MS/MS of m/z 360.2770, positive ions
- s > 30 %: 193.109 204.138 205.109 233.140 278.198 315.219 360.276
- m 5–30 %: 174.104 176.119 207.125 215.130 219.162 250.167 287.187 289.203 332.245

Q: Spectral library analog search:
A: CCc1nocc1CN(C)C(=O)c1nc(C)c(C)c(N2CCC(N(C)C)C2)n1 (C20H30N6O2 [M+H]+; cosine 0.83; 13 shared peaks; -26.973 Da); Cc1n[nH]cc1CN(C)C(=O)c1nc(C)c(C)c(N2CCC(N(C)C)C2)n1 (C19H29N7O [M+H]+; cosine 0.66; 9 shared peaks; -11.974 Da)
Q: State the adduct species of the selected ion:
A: [M+H]+
Q: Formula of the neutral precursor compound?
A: C20H33N5O
Q: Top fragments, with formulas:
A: 315.219 C18H27N4O+; 278.198 C14H24N5O+; 233.140 C12H17N4O+; 205.109 C10H13N4O+; 193.109 C9H13N4O+
Q: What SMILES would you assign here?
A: Cc1nc(C(=O)N(C)C2CC(C)(C)C2)nc(N2CCC(N(C)C)C2)c1C
Q: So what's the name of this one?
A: 4-[(3R)-3-(dimethylamino)pyrrolidin-1-yl]-N-(3,3-dimethylcyclobutyl)-N,5,6-trimethylpyrimidine-2-carboxamide
Q: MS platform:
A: Bruker timsTOF Pro 2
Q: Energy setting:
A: 40 eV
Q: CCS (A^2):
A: 193.3
